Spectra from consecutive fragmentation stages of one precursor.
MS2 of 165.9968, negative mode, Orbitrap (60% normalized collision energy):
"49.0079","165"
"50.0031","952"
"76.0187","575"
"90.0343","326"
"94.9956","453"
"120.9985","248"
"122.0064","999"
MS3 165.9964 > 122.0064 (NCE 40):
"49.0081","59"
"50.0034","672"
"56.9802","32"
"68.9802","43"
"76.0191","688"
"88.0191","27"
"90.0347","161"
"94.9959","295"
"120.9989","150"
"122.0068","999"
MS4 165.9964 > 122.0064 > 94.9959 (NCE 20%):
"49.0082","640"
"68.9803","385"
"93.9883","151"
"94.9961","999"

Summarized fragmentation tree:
C7H4NO2S- -(CO2)-> C6H4NS- -(CHN)-> C5H3S-
{"adduct": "[M-H]-", "formula": "C7H5NO2S", "smiles": "N#CCc1ccsc1C(=O)O"}
